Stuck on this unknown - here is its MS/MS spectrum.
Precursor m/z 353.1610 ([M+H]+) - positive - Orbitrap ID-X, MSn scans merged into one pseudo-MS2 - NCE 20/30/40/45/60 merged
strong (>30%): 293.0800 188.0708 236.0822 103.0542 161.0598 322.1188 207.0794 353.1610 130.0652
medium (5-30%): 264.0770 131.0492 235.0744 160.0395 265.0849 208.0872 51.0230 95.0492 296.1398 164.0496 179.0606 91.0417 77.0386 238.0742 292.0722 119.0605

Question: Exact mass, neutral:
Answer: 352.1535
Question: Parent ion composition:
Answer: C19H21N4O3+
Question: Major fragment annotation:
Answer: 322.1188 C18H16N3O3+; 236.0822 C14H10N3O+; 188.0708 C11H10NO2+; 161.0598 C10H9O2+; 103.0542 C8H7+
Question: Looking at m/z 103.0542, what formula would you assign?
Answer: C8H7+
Question: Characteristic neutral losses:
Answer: CH5N (methylamine) to 322.1188
Question: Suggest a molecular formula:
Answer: C19H20N4O3
Question: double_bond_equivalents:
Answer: 12
Question: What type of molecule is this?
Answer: Organoheterocyclic compounds / Benzodiazepines
Question: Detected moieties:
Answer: aniline nitrogen; urea; benzene ring
Question: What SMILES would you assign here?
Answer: CNC(=O)N1N=C(c2ccc(N)cc2)c2cc3c(cc2CC1C)OCO3
